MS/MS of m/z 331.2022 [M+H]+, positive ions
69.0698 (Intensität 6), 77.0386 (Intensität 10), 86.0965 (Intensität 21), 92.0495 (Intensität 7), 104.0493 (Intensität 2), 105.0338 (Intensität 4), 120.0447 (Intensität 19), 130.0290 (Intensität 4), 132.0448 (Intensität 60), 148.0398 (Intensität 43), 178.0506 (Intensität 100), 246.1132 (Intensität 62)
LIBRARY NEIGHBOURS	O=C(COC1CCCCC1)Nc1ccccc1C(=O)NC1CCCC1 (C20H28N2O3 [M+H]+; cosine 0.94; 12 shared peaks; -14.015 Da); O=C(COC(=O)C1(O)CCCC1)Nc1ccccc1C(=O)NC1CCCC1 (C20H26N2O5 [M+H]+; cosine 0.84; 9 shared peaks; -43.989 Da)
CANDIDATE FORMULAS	C19H26N2O3 (+1.8 ppm), C9H24F2N8O3 (+3.0 ppm), C13H27N6O2P (+4.9 ppm), C17H23FN6 (-5.8 ppm), C17H25F3N2O (+9.2 ppm); 26 CHNOPSFCl formulas within 10 ppm
FORMULA	C19H26N2O3
FRAGMENTS	246.1132 C14H16NO3+; 178.0506 C9H8NO3+; 148.0398 C8H6NO2+; 132.0448 C8H6NO+; 86.0965 C5H12N+
SMILES	O=C(COC1CCCC1)Nc1ccccc1C(=O)NC1CCCC1
NAME	N-cyclopentyl-2-[2-(cyclopentyloxy)acetamido]benzamide
INSTRUMENT	Bruker timsTOF Pro 2
COLLISION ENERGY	stepped 20/40/60 eV
CCS	187.5
